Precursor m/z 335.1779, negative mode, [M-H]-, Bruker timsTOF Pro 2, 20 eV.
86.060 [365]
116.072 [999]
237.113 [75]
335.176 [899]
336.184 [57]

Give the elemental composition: C18H25FN2O3. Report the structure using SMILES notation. O=C(NCC1(c2ccc(F)cc2)CCCC1)N1CCOC(CO)C1.
